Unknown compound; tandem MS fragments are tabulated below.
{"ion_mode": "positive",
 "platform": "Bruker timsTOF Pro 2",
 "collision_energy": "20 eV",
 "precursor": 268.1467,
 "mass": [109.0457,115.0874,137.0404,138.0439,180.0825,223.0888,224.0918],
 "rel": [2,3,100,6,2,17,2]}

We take [M+H]+, so the intact neutral weighs 268.1467 - 1.0073 = 267.1394 Da.
Of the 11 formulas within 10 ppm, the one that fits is C13H18FN3O2 (+4.2 ppm, RDBE 6).
Can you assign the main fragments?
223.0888 C11H12FN2O2+, loss of dimethylamine or ethylamine (C2H7N)
137.0404 C8H6FO+, loss of C5H13N3O
Our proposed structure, N(C)(C)C(=O)NCCNC(=O)c1ccc(F)cc1C, matches the formula C13H18FN3O2.
